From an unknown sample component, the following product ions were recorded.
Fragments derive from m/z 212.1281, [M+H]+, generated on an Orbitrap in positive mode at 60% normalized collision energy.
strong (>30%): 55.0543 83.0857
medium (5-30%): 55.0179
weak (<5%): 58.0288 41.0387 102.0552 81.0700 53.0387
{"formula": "C11H17NO3", "smiles": "O=C(O)C1CN(C(=O)C2CCCCC2)C1"}
